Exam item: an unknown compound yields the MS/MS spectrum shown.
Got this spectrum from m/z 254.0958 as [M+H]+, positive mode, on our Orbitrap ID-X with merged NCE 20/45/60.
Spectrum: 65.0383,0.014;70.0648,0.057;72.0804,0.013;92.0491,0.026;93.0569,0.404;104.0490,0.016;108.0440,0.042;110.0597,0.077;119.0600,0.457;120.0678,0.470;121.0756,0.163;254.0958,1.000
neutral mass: 253.0885
fragments: 121.0756 C7H9N2+; 120.0678 C7H8N2+; 119.0600 C7H7N2+; 93.0569 C6H7N+; 70.0648 C4H8N+
formula: C11H15N3O2S
rdbe: 6
smiles: c1ccnc2c1CCN2S(=O)(=O)N1CCCC1
